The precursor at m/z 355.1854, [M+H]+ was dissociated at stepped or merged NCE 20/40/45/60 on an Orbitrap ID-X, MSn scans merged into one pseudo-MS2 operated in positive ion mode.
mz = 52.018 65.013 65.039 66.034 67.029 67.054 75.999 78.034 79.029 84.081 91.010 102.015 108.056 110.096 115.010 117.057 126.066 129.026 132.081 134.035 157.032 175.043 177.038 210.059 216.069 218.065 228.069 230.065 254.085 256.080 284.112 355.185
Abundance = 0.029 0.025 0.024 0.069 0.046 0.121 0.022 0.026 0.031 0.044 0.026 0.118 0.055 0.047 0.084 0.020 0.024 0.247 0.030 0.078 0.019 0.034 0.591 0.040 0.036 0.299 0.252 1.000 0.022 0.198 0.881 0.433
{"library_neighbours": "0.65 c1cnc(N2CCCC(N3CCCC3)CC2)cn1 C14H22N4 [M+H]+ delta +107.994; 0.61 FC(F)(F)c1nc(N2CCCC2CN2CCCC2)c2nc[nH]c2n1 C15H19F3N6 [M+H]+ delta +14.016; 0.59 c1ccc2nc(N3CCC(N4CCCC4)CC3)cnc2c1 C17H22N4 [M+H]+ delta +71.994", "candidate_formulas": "C16H21F3N6 (+0.4 ppm), C10H23FN8O5 (+1.6 ppm), C13H22F4N6O (-2.8 ppm), C23H24F2O (-3.9 ppm), C13H22N8O4 (+4.9 ppm); 25 CHNOPSFCl formulas within 5 ppm", "formula": "C16H21F3N6", "smiles": "C(F)(F)(F)c1nc2nc(C)cc(N3CCCC(N4CCCC4)C3)n2n1"}
